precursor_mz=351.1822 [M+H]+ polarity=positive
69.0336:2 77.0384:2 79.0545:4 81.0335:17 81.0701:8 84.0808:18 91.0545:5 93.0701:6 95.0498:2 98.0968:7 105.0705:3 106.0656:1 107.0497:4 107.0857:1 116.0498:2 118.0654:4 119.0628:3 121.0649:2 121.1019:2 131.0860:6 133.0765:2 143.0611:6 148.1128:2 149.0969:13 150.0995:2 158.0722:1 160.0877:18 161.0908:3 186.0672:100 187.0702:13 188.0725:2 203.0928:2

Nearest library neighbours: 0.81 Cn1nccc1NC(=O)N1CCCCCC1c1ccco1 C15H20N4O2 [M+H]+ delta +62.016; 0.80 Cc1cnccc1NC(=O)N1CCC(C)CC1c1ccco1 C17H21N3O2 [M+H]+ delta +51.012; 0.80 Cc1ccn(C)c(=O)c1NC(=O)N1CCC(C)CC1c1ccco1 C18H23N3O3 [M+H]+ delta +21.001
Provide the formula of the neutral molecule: C20H22N4O2
Top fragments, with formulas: 186.0672 C10H8N3O+, 160.0877 C9H10N3+, 149.0969 C10H13O+, 84.0808 C5H10N+, 81.0335 C5H5O+
Report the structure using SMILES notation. CC1CCN(C(=O)Nc2ccn(-c3ccccc3)n2)C(c2ccco2)C1
MS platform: Bruker timsTOF Pro 2
Collision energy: 40 eV
CCS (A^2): 188.0
